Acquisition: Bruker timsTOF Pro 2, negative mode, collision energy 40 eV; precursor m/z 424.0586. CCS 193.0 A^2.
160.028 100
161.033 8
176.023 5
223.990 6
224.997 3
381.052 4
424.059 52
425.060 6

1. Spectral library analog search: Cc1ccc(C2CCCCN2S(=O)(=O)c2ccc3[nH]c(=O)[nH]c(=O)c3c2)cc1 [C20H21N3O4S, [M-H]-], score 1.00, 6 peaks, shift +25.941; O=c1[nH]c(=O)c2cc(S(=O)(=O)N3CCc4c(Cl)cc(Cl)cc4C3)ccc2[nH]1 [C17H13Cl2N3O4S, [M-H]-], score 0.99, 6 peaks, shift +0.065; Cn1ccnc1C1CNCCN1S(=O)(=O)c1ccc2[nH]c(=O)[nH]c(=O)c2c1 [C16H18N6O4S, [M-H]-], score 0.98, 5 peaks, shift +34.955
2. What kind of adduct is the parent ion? [M-H]-
3. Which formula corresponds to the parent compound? C18H14F3N3O4S
4. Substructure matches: sulfonamide, benzene ring, pyrimidine, trifluoromethyl
5. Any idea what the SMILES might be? O=c1[nH]c(=O)c2cc(S(=O)(=O)N3CCc4ccc(C(F)(F)F)cc4C3)ccc2[nH]1
